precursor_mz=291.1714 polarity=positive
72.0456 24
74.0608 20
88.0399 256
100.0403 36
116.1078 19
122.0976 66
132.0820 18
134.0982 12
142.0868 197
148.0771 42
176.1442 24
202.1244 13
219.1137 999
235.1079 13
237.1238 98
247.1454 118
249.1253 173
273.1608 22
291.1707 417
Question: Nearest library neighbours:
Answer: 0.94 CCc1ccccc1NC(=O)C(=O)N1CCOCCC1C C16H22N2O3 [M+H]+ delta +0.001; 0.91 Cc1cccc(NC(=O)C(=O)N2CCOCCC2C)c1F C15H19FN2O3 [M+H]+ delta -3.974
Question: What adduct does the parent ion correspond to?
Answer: [M+H]+
Question: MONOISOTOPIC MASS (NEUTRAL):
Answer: 290.1630
Question: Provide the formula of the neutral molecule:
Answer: C16H22N2O3
Question: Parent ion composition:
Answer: C16H23N2O3+
Question: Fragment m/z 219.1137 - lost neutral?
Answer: C4H8O
Question: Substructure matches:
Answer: amide, benzene ring
Question: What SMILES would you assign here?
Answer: Cc1cccc(NC(=O)C(=O)N2CCOCCC2C)c1C
Question: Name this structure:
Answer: N-(2,3-dimethylphenyl)-2-(5-methyl-1,4-oxazepan-4-yl)-2-oxoacetamide
Question: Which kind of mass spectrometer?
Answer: Bruker timsTOF Pro 2
Question: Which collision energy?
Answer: 20 eV
